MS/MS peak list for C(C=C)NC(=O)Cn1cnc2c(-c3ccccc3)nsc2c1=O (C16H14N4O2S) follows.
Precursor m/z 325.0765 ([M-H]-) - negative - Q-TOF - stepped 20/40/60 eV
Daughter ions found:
peaks <- data.frame(mz = c(81.9760, 111.0027, 121.9945, 199.0342, 228.0247, 242.0396, 325.0767),
  intensity = c(0.078, 0.031, 0.102, 0.154, 0.207, 1.000, 0.027),
  ann = c(NA, NA, NA, NA, "C11H6N3OS-", "C12H8N3OS-", "C16H13N4O2S-"))
